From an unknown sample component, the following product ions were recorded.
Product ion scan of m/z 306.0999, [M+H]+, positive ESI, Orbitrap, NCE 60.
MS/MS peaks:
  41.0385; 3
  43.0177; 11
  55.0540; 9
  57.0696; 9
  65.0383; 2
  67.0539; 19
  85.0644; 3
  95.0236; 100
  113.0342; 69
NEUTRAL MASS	305.0931
PRECURSOR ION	C15H17ClN3O2+
FRAGMENTS	95.0236 C4H3N2O+; 67.0539 C5H7+; 43.0177 C2H3O+
DIAGNOSTIC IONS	57.0696 = butyl cation
FORMULA	C15H16ClN3O2
RDBE	9
GROUPS	amide; benzene ring; pyrazole; aryl chloride
SMILES	O=C(Nc1cccc(Cl)c1)c1ccnn1C1CCOCC1
